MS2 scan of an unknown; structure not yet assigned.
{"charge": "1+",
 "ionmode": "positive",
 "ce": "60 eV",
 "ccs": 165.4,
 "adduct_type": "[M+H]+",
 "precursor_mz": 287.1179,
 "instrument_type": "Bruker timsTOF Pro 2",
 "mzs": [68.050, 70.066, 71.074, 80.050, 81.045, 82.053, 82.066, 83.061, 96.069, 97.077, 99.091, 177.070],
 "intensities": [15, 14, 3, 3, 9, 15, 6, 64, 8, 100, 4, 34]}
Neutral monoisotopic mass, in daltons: 286.1100
Precursor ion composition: C11H19N4O3S+
Formula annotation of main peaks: 177.070 C6H13N2O2S+; 97.077 C5H9N2+; 83.061 C4H7N2+; 82.053 C4H6N2+; 68.050 C4H6N+
Can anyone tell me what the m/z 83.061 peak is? C4H7N2+
Loss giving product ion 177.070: C5H6N2O
Empirical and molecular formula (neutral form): C11H18N4O3S
Hydrogen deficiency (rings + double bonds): 5
Key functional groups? tertiary amine; sulfonamide; piperazine
Best-matching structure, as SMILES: CS(=O)(=O)N1CCN(Cc2noc(C3CC3)n2)CC1
